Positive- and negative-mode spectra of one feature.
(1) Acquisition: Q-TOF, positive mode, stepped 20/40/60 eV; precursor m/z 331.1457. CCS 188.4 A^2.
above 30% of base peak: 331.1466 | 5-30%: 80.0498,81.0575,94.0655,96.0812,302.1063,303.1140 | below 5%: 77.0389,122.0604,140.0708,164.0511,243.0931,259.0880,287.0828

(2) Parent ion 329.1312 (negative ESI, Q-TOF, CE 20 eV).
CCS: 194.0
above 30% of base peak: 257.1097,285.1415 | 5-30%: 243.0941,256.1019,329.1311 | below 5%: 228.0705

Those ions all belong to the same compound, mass 330.1384 from 331.1457 as [M+H]+; 330.1385 from 329.1312 as [M-H]-.
Elemental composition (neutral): C18H19FN2O3. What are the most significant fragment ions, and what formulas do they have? from the [M+H]+ precursor, 303.1140 C16H16FN2O3+, 302.1063 C16H15FN2O3+, 287.0828 C15H12FN2O3+, 243.0931 C14H12FN2O+. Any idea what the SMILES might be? CCOc1ccc(C=Cc2ncc(C(=O)O)c(C(C)C)n2)cc1F. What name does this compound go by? 2-[2-(4-ethoxy-3-fluorophenyl)ethenyl]-4-(propan-2-yl)pyrimidine-5-carboxylic acid.
